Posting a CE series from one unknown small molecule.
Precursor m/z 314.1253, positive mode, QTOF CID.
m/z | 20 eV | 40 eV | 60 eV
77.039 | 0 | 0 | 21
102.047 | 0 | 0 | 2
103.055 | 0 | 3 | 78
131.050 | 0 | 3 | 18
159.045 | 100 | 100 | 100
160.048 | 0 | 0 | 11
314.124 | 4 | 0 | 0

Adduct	[M+H]+
Fragments	159.045 C10H7O2+; 131.050 C9H7O+; 103.055 C8H7+; 77.039 C6H5+
Formula	C15H15N5O3
Smiles	c1cccc2oc(C)c(C(=O)N3CCOC(c4nnn[nH]4)C3)c12
